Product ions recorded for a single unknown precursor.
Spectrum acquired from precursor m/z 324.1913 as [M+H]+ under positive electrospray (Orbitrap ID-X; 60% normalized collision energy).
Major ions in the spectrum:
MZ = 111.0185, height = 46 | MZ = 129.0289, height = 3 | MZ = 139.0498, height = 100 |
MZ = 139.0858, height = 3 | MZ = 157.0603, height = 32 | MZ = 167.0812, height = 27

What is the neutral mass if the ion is [M+H]+? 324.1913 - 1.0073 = 323.1840 Da.
Candidate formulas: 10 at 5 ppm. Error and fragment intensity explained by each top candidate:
C14H27F2N3OS -0.8 ppm, 18%
C16H25N3O4 -1.5 ppm, 100%
C10H26N7O3P +1.7 ppm, 18%
C9H22FN9O3 +3.3 ppm, 18%
The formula C16H25N3O4 best accounts for the observed fragments, at -1.5 ppm and RDBE 6.
Fragment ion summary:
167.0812 C8H11N2O2+, loss of C8H15NO2
139.0858 C7H11N2O+, loss of C9H15NO3
139.0498 C6H7N2O2+, loss of C10H19NO2
Fragment-to-structure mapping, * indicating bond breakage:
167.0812 *C(=O)c1cn(CC)nc1OCC
139.0858 *c1cn(CC)nc1OCC
Candidate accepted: CCOC(=O)C1CCN(C(=O)c2cn(CC)nc2OCC)CC1, C16H25N3O4.
